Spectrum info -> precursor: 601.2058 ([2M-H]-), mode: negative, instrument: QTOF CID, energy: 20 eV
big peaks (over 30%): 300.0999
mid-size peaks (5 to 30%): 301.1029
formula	C15H15N3O4
